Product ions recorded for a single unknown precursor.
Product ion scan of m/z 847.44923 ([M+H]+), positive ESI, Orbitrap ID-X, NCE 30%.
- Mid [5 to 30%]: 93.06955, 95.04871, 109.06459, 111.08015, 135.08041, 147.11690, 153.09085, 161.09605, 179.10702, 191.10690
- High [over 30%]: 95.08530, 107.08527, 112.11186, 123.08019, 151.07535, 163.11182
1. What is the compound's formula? C46H62N4O11
2. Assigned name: rifabutin
3. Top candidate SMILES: COC1C=COC2(C)Oc3c(C)c(O)c4c(O)c(c5c(c4c3C2=O)=NC2(CCN(CC(C)C)CC2)N=5)NC(=O)C(C)=CC=CC(C)C(O)C(C)C(O)C(C)C(OC(C)=O)C1C
